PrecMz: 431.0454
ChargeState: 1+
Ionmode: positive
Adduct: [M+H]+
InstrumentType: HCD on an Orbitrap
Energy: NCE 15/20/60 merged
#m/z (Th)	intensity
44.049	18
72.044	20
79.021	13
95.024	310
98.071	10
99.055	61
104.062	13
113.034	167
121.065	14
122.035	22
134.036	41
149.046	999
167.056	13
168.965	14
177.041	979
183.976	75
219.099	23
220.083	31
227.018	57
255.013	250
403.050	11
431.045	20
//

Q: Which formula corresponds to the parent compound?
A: C17H15BrN6O3
Q: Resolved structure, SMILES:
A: C1(=O)NCCN(C(=O)Cn2ncn3nccc3c2=O)C1c1ccccc1Br
